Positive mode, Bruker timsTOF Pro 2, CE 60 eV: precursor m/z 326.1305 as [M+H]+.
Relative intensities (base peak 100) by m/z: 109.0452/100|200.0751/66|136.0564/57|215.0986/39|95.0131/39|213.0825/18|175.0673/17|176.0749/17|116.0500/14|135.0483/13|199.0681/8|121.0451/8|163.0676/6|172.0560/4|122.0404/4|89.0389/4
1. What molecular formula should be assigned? C18H16FN3O2
2. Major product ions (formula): 215.0986 C13H12FN2+; 213.0825 C13H10FN2+; 200.0751 C12H9FN2+; 176.0749 C10H9FN2+; 175.0673 C10H8FN2+; 116.0500 C8H6N+; 109.0452 C7H6F+; 95.0131 C5H3O2+
3. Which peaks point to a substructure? 109.0452 = fluorobenzyl
4. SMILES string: C1CCN(C(=O)c2ccco2)C1c1nc(-c2ccccc2F)c[nH]1
